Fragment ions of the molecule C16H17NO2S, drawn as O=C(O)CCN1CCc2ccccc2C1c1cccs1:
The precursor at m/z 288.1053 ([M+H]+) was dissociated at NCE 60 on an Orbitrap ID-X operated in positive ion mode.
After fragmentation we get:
(42.034, 200) <C2H4N+>
(84.044, 231) <C4H6NO+>
(97.010, 533) <C5H5S+>
(115.054, 397) <C9H7+>
(116.062, 165) <C9H8+>
(117.070, 300) <C9H9+>
(144.081, 1000) <C10H10N+>
(165.070, 339)
